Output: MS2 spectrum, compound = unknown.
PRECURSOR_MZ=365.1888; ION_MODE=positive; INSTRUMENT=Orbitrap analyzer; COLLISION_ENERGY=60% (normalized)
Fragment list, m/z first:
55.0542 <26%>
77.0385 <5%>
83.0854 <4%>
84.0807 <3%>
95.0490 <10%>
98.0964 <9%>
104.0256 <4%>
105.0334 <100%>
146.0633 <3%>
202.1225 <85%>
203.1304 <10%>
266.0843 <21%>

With [M+H]+ as the ion type, we get M = 365.1888 - 1.0073 = 364.1815.
Against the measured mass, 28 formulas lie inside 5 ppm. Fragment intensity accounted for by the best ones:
C19H28N2O3S -1.5 ppm, 100%
C17H22F2N6O -2.2 ppm, 99%
C12H25FN8O2S +2.8 ppm, 92%
Fragment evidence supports C19H28N2O3S and C17H22F2N6O equally; accepted formula C19H28N2O3S at -1.5 ppm with RDBE 7.
Main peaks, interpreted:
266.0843 C13H16NO3S+, loss of C6H13N
203.1304 C13H17NO+, loss of C6H12NO2S
202.1225 C13H16NO+, loss of C6H13NO2S
105.0334 C7H5O+, loss of C12H24N2O2S; benzoyl
55.0542 C4H7+, loss of C15H22N2O3S
Class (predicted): Benzene and substituted derivatives / Benzoyl derivatives
The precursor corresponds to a C19H28N2O3S species with structure CC1CCCCN1C(=O)c1ccc(S(=O)(=O)N2CCCCC2C)cc1.
